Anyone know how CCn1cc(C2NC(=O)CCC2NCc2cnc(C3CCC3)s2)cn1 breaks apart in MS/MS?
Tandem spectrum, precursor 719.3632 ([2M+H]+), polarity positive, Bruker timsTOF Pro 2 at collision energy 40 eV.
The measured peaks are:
152.053 29
209.140 8
248.121 11
277.148 28
360.185 100
CCS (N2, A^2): 260.2
